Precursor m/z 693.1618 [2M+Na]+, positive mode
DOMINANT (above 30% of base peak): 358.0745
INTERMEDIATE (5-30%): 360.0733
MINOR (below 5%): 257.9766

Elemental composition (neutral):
C16H18ClN3OS
MS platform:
Bruker timsTOF Pro 2
Which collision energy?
60 eV
Collision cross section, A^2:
249.6
